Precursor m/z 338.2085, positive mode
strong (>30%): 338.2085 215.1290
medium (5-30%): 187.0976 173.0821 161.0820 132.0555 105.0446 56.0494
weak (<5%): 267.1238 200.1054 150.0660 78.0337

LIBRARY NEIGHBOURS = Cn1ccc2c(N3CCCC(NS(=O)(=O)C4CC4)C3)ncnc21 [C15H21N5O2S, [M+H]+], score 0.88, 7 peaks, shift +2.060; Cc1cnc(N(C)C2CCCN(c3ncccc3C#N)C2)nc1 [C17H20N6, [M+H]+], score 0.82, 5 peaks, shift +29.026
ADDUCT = [M+H]+
FORMULA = C18H23N7
FRAGMENTS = 215.1290 C12H15N4+, 187.0976 C10H11N4+, 161.0820 C8H9N4+
SMILES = Cc1cnc(N(C)C2CCCN(c3ncnc4c3ccn4C)C2)nc1
NAME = N,5-dimethyl-N-(1-{7-methyl-7H-pyrrolo[2,3-d]pyrimidin-4-yl}piperidin-3-yl)pyrimidin-2-amine
INSTRUMENT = Orbitrap ID-X, MSn scans merged into one pseudo-MS2
COLLISION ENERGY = NCE 20/40/45/60 merged
